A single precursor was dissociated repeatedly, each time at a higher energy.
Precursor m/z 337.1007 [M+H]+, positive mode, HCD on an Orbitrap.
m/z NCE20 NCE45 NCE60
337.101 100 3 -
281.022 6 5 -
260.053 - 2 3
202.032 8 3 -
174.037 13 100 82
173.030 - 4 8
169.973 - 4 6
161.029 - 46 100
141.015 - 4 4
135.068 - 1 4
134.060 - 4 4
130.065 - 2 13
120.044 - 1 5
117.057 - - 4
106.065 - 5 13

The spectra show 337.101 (C19H17N2O2S+) as the strongest signal at low energy, with 161.029 (C9H7NS+) taking its place at high energy.
Q: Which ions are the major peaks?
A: 174.037 C10H8NS+; 161.029 C9H7NS+; 130.065 C9H8N+; 106.065 C7H8N+
Q: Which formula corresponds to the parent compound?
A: C19H16N2O2S
Q: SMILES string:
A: c12cccnc1c(SCC(=O)c1ccc(NC(C)=O)cc1)ccc2
